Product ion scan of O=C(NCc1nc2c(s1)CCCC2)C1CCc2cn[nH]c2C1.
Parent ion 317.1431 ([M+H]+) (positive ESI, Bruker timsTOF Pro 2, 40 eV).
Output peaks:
tall (30-100%): 121.0767; 152.0534. medium (5-30%): 94.0658. short (0-5%): 77.0395; 111.0270.
CCS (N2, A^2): 177.1
